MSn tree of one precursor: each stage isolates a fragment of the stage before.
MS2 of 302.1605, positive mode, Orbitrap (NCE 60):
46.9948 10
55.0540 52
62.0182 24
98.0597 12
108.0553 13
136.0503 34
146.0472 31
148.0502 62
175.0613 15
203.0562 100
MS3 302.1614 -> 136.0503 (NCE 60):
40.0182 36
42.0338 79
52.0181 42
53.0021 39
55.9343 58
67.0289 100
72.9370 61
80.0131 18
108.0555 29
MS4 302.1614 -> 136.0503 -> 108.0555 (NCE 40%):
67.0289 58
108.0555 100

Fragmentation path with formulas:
C15H20N5O2+ -(C9H14N2O)-> C6H6N3O+ -(CO)-> C5H6N3+
ADDUCT	[M+H]+
FORMULA	C15H19N5O2
SMILES	CCOc1ccc(-n2ncc(C(=O)N3CCCC3)c2C)nn1
